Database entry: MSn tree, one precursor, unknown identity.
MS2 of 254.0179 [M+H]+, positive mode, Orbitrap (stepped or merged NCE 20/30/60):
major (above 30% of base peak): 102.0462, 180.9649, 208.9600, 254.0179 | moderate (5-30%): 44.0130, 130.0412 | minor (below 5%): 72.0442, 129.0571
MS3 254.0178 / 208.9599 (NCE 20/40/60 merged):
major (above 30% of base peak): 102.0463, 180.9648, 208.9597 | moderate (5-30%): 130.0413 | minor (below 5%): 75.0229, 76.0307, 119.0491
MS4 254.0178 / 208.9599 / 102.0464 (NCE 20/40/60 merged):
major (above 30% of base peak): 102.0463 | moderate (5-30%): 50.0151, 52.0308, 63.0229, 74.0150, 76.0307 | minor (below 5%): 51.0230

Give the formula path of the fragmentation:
C11H13BrNO+, minus C2H7N gives C9H6BrO+, minus CBrO gives C8H6+
Question: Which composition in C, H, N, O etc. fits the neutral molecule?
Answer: C11H12BrNO
Question: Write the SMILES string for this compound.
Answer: CCNC(=O)C=Cc1cccc(Br)c1
Question: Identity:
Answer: Cinromide
